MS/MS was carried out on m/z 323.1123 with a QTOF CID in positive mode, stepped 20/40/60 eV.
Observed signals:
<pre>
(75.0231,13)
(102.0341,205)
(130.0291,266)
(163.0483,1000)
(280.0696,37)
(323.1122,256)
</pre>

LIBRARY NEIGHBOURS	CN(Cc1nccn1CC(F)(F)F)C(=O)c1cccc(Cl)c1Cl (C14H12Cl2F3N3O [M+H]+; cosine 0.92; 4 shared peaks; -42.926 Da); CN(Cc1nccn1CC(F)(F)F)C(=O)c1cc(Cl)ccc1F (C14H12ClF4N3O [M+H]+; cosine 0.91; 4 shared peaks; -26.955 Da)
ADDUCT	[M+H]+
NEUTRAL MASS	322.1041
FORMULA	C15H13F3N4O
SMILES	CN(Cc1nccn1CC(F)(F)F)C(=O)c1cccc(C#N)c1
